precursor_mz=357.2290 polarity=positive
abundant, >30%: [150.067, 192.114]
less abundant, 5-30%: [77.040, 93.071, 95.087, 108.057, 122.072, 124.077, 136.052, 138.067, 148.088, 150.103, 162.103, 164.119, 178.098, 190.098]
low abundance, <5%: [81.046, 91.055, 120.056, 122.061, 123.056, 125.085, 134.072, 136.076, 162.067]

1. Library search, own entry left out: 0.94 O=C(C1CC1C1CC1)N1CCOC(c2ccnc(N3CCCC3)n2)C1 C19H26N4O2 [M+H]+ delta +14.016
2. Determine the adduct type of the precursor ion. [M+H]+
3. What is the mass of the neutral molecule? 356.2212
4. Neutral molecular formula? C20H28N4O2
5. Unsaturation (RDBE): 9
6. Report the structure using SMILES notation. c1(N2CCCC2)nccc(C2CN(C(=O)C(C3CC3)C3CC3)CCO2)n1
7. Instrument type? Bruker timsTOF Pro 2
8. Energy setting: 60 eV
9. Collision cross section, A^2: 187.7
